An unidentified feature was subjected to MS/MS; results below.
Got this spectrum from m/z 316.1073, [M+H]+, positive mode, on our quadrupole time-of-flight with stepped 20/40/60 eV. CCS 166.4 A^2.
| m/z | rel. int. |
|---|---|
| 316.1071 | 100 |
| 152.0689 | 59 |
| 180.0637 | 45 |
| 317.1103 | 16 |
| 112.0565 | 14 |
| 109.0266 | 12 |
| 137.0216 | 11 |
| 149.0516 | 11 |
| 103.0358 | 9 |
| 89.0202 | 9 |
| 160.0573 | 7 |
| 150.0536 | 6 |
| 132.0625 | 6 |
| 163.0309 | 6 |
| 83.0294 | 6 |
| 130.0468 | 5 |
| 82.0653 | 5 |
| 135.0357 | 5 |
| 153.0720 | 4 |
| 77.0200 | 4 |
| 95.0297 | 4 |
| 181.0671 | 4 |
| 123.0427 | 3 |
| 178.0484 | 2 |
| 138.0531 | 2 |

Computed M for [M+H]+: 316.1073 - 1.0073 = 315.1000
Exam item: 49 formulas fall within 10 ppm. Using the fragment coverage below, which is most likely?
C9H11F2N9O2 -1.1 ppm, 85%
C14H13F4N3O +1.7 ppm, 89%
C11H14F5N3O2 -1.9 ppm, 80%
C12H18F4NO2P -3.5 ppm, 82%
Fragment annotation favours C14H13F4N3O, with a +1.7 ppm error and RDBE of 8.
Explaining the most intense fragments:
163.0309 C8H4FN2O+, loss of C6H10F3N
152.0689 C6H9F3N+, loss of C8H5FN2O
150.0536 C6H7F3N+, loss of C8H7FN2O
132.0625 C6H8F2N+, loss of C8H6F2N2O
109.0266 C4H4F3+, loss of C10H10FN3O
103.0358 C5H5F2+, loss of C9H9F2N3O
89.0202 C4H3F2+, loss of C10H11F2N3O
Annotated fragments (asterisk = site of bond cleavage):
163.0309 *c1nc(-c2ccccc2F)no1
152.0689 *C1CN(C)CC1C(F)(F)F
150.0536 *C1CN(C)CC1C(F)(F)F
Spectrum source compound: CN1CC(c2nc(-c3ccccc3F)no2)C(C(F)(F)F)C1, C14H13F4N3O.
